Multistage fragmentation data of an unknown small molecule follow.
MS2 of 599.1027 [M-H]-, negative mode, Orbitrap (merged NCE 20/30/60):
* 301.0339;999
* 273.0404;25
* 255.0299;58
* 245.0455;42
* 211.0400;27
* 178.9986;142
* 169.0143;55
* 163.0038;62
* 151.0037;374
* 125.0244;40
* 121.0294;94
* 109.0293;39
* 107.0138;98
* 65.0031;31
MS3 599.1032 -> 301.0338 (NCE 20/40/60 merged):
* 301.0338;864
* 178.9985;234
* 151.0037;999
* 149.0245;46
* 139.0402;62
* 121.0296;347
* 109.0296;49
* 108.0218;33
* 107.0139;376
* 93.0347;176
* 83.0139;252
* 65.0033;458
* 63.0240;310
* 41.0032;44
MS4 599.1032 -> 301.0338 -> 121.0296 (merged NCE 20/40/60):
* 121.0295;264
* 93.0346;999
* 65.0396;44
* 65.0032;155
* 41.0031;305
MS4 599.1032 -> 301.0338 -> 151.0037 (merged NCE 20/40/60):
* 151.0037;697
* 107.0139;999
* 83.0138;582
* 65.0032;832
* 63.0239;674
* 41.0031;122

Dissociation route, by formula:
C28H23O15- -(C13H14O8)-> C15H9O7- -(C8H4O5)-> C7H5O2-
C28H23O15- -(C13H14O8)-> C15H9O7- -(C8H6O3)-> C7H3O4-
Question: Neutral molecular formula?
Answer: C28H24O15
Question: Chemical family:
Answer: Phenylpropanoids and polyketides > Flavonoids > Flavonoid glycosides
Question: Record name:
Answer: 2''-O-Galloylquercitrin
Question: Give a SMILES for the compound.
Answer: CC1OC(Oc2c(-c3ccc(O)c(O)c3)oc3cc(O)cc(O)c3c2=O)C(OC(=O)c2cc(O)c(O)c(O)c2)C(O)C1O
